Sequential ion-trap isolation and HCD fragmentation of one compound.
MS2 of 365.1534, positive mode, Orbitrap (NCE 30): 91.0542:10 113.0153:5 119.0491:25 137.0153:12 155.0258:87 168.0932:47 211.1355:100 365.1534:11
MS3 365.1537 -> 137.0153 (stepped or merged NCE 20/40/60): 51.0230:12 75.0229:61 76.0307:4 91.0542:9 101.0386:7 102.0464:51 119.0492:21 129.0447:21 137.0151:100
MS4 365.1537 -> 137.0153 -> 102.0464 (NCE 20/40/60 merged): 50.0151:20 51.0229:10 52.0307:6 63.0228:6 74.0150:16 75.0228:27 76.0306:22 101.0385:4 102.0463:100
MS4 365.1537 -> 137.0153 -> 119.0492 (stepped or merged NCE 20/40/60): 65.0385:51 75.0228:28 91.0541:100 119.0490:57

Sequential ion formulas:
C18H23ClFN4O+ -(C10H17FN4O)-> C8H6Cl+ -(Cl)-> C8H6+
adduct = [M+H]+
formula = C18H22ClFN4O
smiles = CCc1ncnc(N2CCN(C(CO)c3ccc(Cl)cc3)CC2)c1F
